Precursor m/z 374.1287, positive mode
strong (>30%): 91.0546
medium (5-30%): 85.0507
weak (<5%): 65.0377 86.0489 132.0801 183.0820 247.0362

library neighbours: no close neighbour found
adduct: [M+H]+
candidate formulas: C17H19N5O3S (+1.5 ppm), C14H20FN5O4S (-1.6 ppm), C22H16FN3O2 (-3.3 ppm), C9H24ClN9OS2 (-5.2 ppm), C18H20N3O4P (+6.1 ppm); 102 CHNOPSFCl formulas within 10 ppm
formula: C17H19N5O3S
smiles: CC(NS(=O)(=O)c1ccc(OCc2ccccc2)cc1)c1nnnn1C
name: 4-(benzyloxy)-N-[1-(1-methyl-1H-1,2,3,4-tetrazol-5-yl)ethyl]benzene-1-sulfonamide
instrument: Bruker timsTOF Pro 2
collision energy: 40 eV
ccs: 265.0
